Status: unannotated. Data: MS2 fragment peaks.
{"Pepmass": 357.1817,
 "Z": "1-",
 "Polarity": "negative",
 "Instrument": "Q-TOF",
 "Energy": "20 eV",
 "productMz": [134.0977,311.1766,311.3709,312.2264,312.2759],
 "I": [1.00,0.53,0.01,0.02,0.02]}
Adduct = [M+HCOO]-
Neutral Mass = 312.1838
Precursor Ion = C20H25N2O4-
Fragments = 311.1766 C19H23N2O2-, 134.0977 C9H12N-
Neutral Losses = CH2O2 (formic acid from the adduct) to 311.1766
Formula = C19H24N2O2
Rdbe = 9
Groups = amide; methoxy; benzene ring; pyridine
Smiles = COc1ccc(CCNC(=O)C(c2ccncc2)C(C)C)cc1
